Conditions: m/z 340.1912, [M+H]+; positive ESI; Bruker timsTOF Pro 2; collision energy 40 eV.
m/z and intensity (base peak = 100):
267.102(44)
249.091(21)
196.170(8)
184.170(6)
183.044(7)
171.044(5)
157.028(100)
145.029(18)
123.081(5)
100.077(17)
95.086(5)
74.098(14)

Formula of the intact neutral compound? C16H26ClN5O
Q: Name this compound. 3-[1-(6-amino-5-chloropyrimidin-4-yl)piperidin-4-yl]-N,N-diethylpropanamide
SMILES: CCN(CC)C(=O)CCC1CCN(c2ncnc(N)c2Cl)CC1
